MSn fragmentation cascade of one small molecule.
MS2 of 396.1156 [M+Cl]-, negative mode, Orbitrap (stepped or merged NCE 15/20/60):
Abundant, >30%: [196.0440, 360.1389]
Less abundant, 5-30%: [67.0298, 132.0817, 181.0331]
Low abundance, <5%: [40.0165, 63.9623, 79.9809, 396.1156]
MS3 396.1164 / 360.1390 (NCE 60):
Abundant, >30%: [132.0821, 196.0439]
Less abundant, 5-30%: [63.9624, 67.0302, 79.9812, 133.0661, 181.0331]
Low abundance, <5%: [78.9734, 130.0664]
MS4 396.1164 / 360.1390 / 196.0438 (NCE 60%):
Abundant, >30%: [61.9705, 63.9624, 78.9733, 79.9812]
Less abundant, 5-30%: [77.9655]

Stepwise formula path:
C18H23ClN3O3S-, minus ClH gives C18H22N3O3S-, minus C9H12N2O gives C9H10NO2S-
1. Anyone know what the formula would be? C18H23N3O3S
2. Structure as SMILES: O=S(=O)(NC1CC(Cn2cccn2)CC1O)c1cccc(C2CC2)c1
